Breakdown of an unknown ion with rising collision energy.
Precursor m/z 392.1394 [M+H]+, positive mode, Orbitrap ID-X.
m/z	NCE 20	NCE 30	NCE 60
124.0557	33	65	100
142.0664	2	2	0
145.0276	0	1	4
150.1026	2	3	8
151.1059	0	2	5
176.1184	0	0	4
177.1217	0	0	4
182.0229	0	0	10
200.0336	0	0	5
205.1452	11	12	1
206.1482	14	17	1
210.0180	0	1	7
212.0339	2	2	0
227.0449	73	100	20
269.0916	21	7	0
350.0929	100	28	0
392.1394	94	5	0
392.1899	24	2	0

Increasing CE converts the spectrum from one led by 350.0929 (C14H14ClFN7O+) to one led by 124.0557 (C7H7FN+).
fragments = 350.0929 C14H14ClFN7O+; 269.0916 C10H14ClN6O+; 227.0449 C7H8ClN6O+; 124.0557 C7H7FN+
formula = C17H19ClFN7O
class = Diazines / Pyrimidines and pyrimidine derivatives
name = AZ-23
smiles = CC(C)Oc1cc(Nc2nc(NC(C)c3ccc(F)cn3)ncc2Cl)[nH]n1
